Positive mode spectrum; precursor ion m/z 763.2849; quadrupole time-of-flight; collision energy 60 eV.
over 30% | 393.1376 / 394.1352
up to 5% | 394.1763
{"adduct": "[2M+Na]+", "formula": "C19H22N4O2S"}
